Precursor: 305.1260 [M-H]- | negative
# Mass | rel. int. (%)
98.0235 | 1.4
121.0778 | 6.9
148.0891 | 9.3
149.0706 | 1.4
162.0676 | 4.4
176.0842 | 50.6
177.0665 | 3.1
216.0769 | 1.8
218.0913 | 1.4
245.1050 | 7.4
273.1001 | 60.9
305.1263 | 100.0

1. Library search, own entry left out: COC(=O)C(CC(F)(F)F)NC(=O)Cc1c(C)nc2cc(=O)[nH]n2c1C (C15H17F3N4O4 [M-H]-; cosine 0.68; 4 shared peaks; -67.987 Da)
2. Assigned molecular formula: C14H18N4O4
3. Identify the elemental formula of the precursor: C14H17N4O4-
4. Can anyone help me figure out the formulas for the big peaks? 273.1001 C13H13N4O3-; 176.0842 C9H10N3O-; 148.0891 C8H10N3-
5. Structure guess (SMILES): COC(=O)C(C)NC(=O)Cc1c(C)nc2cc(=O)[nH]n2c1C
6. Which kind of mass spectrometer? Bruker timsTOF Pro 2
7. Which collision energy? stepped 20/40/60 eV
8. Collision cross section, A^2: 171.6
